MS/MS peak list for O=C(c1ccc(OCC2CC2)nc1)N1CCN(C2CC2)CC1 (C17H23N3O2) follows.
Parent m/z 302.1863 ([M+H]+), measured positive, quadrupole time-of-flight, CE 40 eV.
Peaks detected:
strong (>30%): 122.0239 [C6H4NO2+]
medium (5-30%): 94.0290 [C5H4NO+] 176.0714 [C10H10NO2+]
weak (<5%): 124.0392 [C6H6NO2+] 125.1077 [C7H13N2+]
